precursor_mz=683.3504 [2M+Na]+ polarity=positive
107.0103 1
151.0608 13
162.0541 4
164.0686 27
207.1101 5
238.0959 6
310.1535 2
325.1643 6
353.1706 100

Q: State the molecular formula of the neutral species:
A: C16H22N6O2
Q: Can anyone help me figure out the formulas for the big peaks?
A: 353.1706 C16H22N6NaO2+; 164.0686 C7H11NNaO2+; 151.0608 C6H7N4O+
Q: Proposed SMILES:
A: CN(C)C(=O)CC1(O)CCCN(c2nnnn2-c2ccccc2)C1
Q: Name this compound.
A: 2-[3-hydroxy-1-(1-phenyl-1H-1,2,3,4-tetrazol-5-yl)piperidin-3-yl]-N,N-dimethylacetamide
Q: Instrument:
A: Bruker timsTOF Pro 2
Q: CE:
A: 20/40/60 eV combined
Q: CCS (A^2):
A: 250.4
